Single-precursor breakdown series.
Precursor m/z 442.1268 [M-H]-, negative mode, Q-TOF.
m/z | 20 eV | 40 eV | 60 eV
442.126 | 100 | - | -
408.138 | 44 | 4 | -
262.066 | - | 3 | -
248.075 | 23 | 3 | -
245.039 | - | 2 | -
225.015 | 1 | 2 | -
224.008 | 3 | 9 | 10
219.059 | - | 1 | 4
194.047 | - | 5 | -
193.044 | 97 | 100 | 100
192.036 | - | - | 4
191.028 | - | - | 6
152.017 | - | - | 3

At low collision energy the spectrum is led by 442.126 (C22H24N3O3S2-); at high energy, 193.044 (C9H9N2OS-) takes over.
Question: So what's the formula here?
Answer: C22H25N3O3S2
Question: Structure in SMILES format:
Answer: C1c2ccccc2CC1(CO)NC(=O)C(C)SCc1nc2sc(C)c(C)c2c(=O)[nH]1
